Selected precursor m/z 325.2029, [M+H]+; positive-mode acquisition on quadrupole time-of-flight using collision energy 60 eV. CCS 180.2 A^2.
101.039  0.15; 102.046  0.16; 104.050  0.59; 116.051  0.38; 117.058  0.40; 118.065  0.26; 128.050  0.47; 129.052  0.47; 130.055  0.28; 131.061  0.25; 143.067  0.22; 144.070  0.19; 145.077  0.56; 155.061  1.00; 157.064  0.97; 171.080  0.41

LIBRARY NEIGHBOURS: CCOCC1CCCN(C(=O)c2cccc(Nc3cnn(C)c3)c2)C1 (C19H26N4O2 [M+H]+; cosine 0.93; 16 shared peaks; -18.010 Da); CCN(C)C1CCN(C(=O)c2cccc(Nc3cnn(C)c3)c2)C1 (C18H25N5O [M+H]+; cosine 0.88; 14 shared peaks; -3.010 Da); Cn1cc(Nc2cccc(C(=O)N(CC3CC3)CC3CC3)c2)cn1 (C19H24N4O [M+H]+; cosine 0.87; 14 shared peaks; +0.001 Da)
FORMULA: C19H24N4O
GROUPS: amide, aniline nitrogen, benzene ring, pyrazole
SMILES: Cn1cc(Nc2cccc(C(=O)N(C3CCCC3)C3CC3)c2)cn1
